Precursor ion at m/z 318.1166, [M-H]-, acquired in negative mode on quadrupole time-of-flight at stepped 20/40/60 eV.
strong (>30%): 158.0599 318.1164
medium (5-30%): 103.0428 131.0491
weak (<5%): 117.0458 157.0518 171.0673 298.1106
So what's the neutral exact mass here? 319.1233. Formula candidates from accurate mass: C17H21NO3S (-1.1 ppm), C18H14FN5 (+1.7 ppm), C11H24Cl2FN3O2 (+2.9 ppm), C10H24ClFN3O3P (+3.4 ppm), C13H17N7OS (+7.4 ppm); 40 CHNOPSFCl formulas within 10 ppm. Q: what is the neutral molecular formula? C18H14FN5. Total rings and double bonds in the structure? 14. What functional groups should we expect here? aniline nitrogen; benzene ring; pyridine; aryl fluoride. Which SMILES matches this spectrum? Fc1cc(CNc2cccc(-c3nnc[nH]3)c2)c2ncccc2c1.
